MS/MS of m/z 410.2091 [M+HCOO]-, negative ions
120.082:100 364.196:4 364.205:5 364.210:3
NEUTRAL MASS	365.2103
FORMULA	C22H27N3O2
FRAGMENTS	364.205 C22H26N3O2-, 120.082 C8H10N-
SMILES	Cc1ccc(C(=O)N2CCC(NC(=O)C(C)(C)c3cccnc3)CC2)cc1
NAME	2-methyl-N-[1-(4-methylbenzoyl)piperidin-4-yl]-2-(pyridin-3-yl)propanamide
INSTRUMENT	Bruker timsTOF Pro 2
COLLISION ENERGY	40 eV
CCS	206.7
